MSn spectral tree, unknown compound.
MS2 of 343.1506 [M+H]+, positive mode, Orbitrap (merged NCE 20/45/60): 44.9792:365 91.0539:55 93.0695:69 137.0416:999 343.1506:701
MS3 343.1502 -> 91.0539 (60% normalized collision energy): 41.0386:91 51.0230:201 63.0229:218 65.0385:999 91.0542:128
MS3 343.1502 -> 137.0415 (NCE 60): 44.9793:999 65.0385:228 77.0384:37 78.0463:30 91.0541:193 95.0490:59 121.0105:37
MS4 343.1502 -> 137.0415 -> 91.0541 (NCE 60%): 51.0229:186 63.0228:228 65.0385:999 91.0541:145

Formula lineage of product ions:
C16H27N2O2S2+ -(C9H20N2O2S2)-> C7H7+
C16H27N2O2S2+ -(C8H18N2O2S)-> C8H9S+ -(CH2S)-> C7H7+
Q: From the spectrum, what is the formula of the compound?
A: C16H26N2O2S2
Q: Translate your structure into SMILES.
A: CCS(=O)(=O)NCC1CCN(Cc2ccccc2SC)CC1
